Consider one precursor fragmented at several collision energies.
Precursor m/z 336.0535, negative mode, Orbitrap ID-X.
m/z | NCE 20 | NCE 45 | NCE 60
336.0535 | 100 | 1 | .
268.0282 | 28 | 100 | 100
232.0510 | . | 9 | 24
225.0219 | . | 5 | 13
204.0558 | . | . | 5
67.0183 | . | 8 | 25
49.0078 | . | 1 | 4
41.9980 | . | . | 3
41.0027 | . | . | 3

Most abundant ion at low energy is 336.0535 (C18H11ClN3O2-); at high energy it is 268.0282 (C14H7ClN3O-).
Which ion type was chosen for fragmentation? [M-H]-. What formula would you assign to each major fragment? 268.0282 C14H7ClN3O-, 232.0510 C14H6N3O-, 225.0219 C13H6ClN2-, 67.0183 C4H3O-. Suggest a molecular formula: C18H12ClN3O2. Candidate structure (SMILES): O=C(Nc1ccc(Cl)c(-c2nc3ccccc3[nH]2)c1)c1ccco1.
